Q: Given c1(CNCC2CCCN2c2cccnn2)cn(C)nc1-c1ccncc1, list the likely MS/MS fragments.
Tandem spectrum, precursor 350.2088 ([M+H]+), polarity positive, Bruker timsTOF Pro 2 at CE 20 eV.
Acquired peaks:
350.209 64 C19H24N7+
191.130 8 C10H15N4+
177.114 3 C9H13N4+
172.088 100 C10H10N3+
162.103 22 C9H12N3+
CCS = 260.3
